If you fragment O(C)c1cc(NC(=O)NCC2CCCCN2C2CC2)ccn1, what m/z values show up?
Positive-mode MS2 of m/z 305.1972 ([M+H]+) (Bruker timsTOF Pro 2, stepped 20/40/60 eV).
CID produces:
STRONG [above 30% of base peak]: 151.0511 [C7H7N2O2+]	155.1548 [C9H19N2+]	305.1978 [C16H25N4O2+]
MEDIUM [5-30%]: 93.0458 [C5H5N2+]	98.0974 [C6H12N+]	119.0248 [C6H3N2O+]	125.0719 [C6H9N2O+]	136.0276 [C6H4N2O2+]	138.1287 [C9H16N+]	181.1344 [C10H17N2O+]
WEAK [below 5%]: 79.0557 [C6H7+]	81.0712 [C6H9+]	84.0820 [C5H10N+]	96.0819 [C6H10N+]	108.0326 [C5H4N2O+]	110.0485 [C5H6N2O+]	110.0974 [C7H12N+]	139.0875 [C7H11N2O+]
Collision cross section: 178.0
